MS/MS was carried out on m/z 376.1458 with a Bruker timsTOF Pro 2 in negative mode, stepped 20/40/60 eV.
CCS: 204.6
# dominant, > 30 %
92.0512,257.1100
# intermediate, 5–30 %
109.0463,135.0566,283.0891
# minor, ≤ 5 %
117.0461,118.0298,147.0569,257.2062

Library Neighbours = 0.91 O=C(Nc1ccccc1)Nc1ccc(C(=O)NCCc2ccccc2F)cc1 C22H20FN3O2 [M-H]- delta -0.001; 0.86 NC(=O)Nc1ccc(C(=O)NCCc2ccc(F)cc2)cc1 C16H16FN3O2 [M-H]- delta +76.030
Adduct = [M-H]-
Formula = C22H20FN3O2
Fragments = 283.0891 C16H12FN2O2-, 257.1100 C15H14FN2O-, 135.0566 C7H7N2O-
Smiles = O=C(Nc1ccccc1)Nc1ccc(C(=O)NCCc2cccc(F)c2)cc1
